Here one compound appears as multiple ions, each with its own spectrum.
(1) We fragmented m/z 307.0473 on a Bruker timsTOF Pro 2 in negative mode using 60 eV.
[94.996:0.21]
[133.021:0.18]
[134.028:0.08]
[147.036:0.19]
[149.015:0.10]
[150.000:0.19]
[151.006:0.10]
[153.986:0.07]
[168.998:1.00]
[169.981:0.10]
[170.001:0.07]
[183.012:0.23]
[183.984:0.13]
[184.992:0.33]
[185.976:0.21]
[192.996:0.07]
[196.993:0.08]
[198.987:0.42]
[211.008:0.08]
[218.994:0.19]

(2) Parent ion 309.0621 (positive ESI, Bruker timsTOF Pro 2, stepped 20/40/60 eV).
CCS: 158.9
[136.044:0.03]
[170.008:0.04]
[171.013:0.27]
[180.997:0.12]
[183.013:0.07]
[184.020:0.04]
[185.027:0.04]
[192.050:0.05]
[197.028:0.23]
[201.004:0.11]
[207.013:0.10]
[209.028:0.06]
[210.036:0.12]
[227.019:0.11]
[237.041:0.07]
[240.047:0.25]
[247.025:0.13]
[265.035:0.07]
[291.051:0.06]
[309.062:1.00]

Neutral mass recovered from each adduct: 308.0546 from 307.0473 as [M-H]-; 308.0548 from 309.0621 as [M+H]+.
1. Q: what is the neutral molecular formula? C12H12ClF3N2O2
2. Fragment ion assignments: from the [M+H]+ precursor, 247.025 C10H7ClF3N2+, 240.047 C11H10ClFN2O+, 227.019 C10H6ClF2N2+, 197.028 C9H7ClFN2+, 183.013 C8H5ClFN2+
3. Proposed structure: O=C(Nc1ccc(Cl)c(F)c1N1CCOCC1)C(F)F
